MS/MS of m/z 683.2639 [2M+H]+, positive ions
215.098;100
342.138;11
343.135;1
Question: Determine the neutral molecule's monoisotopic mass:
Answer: 341.1288
Question: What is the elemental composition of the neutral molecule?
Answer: C17H16FN5O2
Question: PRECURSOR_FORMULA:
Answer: C34H33F2N10O4+
Question: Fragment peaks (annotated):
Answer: 215.098 C13H12FN2+
Question: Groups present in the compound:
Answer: ester, methoxy, benzene ring, pyrazole, aryl fluoride
Question: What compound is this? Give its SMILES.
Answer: COC(=O)c1ncn(Cc2nn(-c3ccc(F)cc3)c3c2CCC3)n1
Question: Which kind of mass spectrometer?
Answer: Bruker timsTOF Pro 2
Question: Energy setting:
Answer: 40 eV
Question: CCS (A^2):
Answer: 262.2
